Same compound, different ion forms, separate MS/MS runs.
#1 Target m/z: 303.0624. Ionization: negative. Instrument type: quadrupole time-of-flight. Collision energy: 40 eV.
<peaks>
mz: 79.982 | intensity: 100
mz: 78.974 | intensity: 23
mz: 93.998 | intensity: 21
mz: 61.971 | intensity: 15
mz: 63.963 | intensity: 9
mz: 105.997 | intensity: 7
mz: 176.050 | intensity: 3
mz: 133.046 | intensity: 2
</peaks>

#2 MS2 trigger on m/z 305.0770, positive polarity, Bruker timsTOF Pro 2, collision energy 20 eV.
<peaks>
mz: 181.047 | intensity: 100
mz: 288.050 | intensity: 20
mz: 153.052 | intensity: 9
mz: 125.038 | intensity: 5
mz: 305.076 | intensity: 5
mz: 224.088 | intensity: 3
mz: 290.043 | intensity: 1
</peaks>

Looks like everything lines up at 304.0697 from 303.0624 as [M-H]-; 304.0697 from 305.0770 as [M+H]+ neutral.
{"formula": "C12H14F2N2O3S", "fragments": "from the [M+H]+ precursor, 288.050 C12H12F2NO3S+, 181.047 C10H7F2O+, 153.052 C9H7F2+, 125.038 C2H9N2O2S+", "smiles": "NS(=O)(=O)CCNC(=O)C1CC1c1cc(F)ccc1F"}
